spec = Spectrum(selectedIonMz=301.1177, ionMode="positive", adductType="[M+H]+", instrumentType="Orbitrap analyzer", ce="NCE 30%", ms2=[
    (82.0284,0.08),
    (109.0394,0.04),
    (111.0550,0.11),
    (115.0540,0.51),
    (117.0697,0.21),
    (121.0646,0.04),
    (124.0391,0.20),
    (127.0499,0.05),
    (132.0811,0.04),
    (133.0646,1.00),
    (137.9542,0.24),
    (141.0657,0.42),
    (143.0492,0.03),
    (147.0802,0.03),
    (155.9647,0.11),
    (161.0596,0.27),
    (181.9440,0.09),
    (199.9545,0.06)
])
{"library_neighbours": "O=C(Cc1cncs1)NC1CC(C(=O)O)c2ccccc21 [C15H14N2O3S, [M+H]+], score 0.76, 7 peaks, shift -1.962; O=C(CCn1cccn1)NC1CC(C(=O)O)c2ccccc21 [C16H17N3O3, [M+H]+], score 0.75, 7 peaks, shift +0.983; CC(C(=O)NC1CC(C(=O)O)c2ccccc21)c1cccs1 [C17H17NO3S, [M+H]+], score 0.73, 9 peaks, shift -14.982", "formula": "C16H16N2O4", "fragments": "161.0596 C10H9O2+, 141.0657 C6H9N2O2+, 133.0646 C9H9O+, 117.0697 C9H9+, 115.0540 C9H7+", "smiles": "Cc1noc(C)c1C(=O)NC1(C(=O)O)CCc2ccccc21"}
